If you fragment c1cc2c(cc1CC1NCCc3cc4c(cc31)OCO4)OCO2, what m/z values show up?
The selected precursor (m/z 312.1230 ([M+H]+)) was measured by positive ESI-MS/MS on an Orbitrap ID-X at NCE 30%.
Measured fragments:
176.0706:100[C10H10NO2+] 135.0438:19[C8H7O2+] 173.0597:17[C11H9O2+] 295.0973:11[C18H15O4+] 143.0490:7[C10H7O+] 284.0926:5[C16H14NO4+] 312.1233:3[C18H18NO4+] 265.0862:3[C17H13O3+] 237.0918:2[C16H13O2+]
